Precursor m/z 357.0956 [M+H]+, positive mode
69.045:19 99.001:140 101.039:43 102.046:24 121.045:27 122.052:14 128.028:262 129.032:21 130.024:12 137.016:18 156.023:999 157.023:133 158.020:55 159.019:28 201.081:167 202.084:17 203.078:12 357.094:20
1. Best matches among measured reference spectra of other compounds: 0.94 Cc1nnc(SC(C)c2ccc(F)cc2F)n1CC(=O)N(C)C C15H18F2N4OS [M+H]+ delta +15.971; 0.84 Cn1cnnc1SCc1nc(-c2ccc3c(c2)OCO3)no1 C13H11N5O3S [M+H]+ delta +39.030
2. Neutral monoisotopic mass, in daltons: 356.0874
3. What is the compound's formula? C15H18ClFN4OS
4. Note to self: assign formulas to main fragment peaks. 201.081 C7H13N4OS+, 156.023 C5H6N3OS+, 128.028 C4H6N3S+, 101.039 C8H5+, 99.001 C3H3N2S+
5. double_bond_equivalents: 8
6. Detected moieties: amide, thioether, benzene ring, aryl fluoride, aryl chloride
7. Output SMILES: Cc1nnc(SC(C)c2ccc(F)c(Cl)c2)n1CC(=O)N(C)C
8. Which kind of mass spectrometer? Bruker timsTOF Pro 2
9. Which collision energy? 20/40/60 eV combined
10. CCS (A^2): 176.6
